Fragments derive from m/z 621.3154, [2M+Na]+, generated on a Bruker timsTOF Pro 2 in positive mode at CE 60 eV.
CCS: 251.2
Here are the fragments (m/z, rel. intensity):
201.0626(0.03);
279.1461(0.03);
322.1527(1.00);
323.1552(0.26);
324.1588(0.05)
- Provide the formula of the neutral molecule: C17H21N3O2
- Note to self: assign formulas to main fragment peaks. 322.1527 C17H21N3NaO2+
- 2D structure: Cc1nc(C)c(CCC(=O)NCCc2ccccc2)c(=O)[nH]1
